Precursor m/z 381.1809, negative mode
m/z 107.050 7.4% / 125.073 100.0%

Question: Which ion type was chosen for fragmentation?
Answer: [M+Cl]-
Question: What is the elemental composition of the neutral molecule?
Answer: C17H26N6O2
Question: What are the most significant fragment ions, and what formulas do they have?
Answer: 125.073 C6H9N2O-
Question: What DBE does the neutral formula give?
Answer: 8
Question: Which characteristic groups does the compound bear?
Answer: methoxy; tertiary amine; pyrrolidine
Question: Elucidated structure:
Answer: COC1CC(c2nc(C3CC3)n[nH]2)N(Cc2noc(C(C)(C)C)n2)C1
Question: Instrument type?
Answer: Bruker timsTOF Pro 2
Question: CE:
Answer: 60 eV
Question: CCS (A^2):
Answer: 195.2
